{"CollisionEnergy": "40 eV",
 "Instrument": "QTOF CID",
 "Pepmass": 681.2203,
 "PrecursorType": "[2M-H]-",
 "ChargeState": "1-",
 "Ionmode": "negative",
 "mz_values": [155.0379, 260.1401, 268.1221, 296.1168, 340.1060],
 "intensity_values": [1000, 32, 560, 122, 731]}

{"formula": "C15H20ClN3O4", "precursor_ion": "C30H39Cl2N6O8-", "fragments": "296.1168 C14H19ClN3O2-; 268.1221 C13H19ClN3O-; 260.1401 C14H18N3O2-; 155.0379 C7H8ClN2-", "groups": "carboxylic acid, amide, pyrimidine, aryl chloride", "smiles": "CC(C)c1ncc(Cl)c(C(=O)N(CC(=O)O)C2CCOCC2)n1"}
